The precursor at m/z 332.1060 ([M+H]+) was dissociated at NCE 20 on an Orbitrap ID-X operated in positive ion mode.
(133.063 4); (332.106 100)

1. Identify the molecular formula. C16H17N3O3S
2. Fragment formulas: 133.063 C7H7N3+
3. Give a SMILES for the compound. CCOc1ccc(S(=O)(=O)Nc2ccn3nccc3c2)cc1C
